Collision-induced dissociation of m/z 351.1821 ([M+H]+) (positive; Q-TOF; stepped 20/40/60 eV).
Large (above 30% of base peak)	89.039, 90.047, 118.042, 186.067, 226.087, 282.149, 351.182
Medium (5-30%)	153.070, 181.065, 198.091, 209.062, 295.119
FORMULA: C20H22N4O2
SMILES: CC(C)(C)c1ccc(O)c(NC(=O)c2cccc(Cn3cncn3)c2)c1
